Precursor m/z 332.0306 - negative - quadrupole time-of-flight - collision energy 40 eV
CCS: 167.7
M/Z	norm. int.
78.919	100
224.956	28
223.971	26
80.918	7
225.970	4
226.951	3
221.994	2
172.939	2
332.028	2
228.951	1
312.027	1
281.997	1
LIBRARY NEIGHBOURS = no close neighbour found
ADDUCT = [M-H]-
FORMULA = C13H17BrFNO3
PRECURSOR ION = C13H16BrFNO3-
DIAGNOSTIC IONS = 78.919 = bromide
NAME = 3-(4-bromo-2-fluorophenyl)-N-(1,3-dihydroxy-2-methylpropan-2-yl)propanamide
SMILES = CC(CO)(CO)NC(=O)CCc1ccc(Br)cc1F
